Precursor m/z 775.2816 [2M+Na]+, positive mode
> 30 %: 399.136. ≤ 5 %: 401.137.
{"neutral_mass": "376.1457", "formula": "C19H24N2O4S", "instrument": "Bruker timsTOF Pro 2", "collision_energy": "40 eV", "ccs": "258.6"}
